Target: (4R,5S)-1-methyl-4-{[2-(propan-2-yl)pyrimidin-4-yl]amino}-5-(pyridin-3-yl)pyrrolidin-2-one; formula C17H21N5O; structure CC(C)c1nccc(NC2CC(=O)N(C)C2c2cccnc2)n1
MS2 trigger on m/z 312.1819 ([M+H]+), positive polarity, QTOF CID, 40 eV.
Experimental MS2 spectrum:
91.0541 (13);
117.0575 (10) (C8H7N+);
118.0653 (56) (C8H8N+);
121.0768 (5) (C7H9N2+);
122.0729 (6) (C6H8N3+);
123.0795 (15);
132.0678 (5) (C8H8N2+);
138.1028 (95) (C7H12N3+);
147.0917 (16) (C9H11N2+);
164.0820 (5);
175.0870 (100) (C10H11N2O+);
190.0986 (6) (C10H12N3O+);
239.1296 (5) (C14H15N4+);
253.1449 (12) (C15H17N4+);
281.1406 (5) (C16H17N4O+);
312.1822 (7) (C17H22N5O+)
CCS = 180.8
